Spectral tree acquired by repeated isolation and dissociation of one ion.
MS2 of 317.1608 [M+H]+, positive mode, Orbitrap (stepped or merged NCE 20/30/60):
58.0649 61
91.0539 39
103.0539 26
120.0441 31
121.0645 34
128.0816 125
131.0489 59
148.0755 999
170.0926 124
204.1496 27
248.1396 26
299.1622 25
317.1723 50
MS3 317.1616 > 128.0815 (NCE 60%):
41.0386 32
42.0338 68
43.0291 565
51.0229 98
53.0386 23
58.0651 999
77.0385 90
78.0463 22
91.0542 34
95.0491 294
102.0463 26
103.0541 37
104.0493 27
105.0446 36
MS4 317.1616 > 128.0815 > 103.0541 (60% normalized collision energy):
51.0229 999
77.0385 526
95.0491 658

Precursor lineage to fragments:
C16H21N4O3+ -(C11H11NO2)-> C5H10N3O+
{"formula": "C16H20N4O3", "smiles": "CC(=O)NC(C)(C)c1noc(C2NCCOc3ccccc32)n1"}
